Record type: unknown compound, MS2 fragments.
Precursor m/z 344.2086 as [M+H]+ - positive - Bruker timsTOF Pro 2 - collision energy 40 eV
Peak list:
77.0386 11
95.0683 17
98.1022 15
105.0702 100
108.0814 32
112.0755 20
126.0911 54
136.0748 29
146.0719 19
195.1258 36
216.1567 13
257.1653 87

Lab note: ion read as [M+H]+, so M = 344.2086 - 1.0073 = 343.2013 Da.
Even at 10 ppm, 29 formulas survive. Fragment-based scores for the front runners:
C18H25N5O2 +1.5 ppm, 92%
C15H26FN5O3 -1.9 ppm, 88%
C13H26ClN9 +3.9 ppm, 85%
C13H23F2N9 -9.1 ppm, 88%
Anyone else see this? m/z 195.1258 fits C9H15N4O+ from C18H25N5O2 but nothing from C13H23F2N9.
Preferred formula C18H25N5O2 -- +1.5 ppm, RDBE 9, strongest fragment support.
Taking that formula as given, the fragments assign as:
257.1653 C16H21N2O+, loss of C2H5N3O
195.1258 C9H15N4O+, loss of C9H11NO
146.0719 C8H8N3+, loss of C10H18N2O2
136.0748 C8H10NO+, loss of C10H16N4O
126.0911 C7H12NO+, loss of C11H14N4O
112.0755 C6H10NO+, loss of C12H16N4O
108.0814 C7H10N+, loss of C11H16N4O2
105.0702 C8H9+, loss of C10H17N5O2
77.0386 C6H5+, loss of C12H21N5O2; phenyl
Answer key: 2-{3-hydroxy-3-[(1H-1,2,3-triazol-1-yl)methyl]piperidin-1-yl}-N-[(4-methylphenyl)methyl]acetamide (C18H25N5O2); SMILES Cc1ccc(CNC(=O)CN2CCCC(O)(Cn3ccnn3)C2)cc1
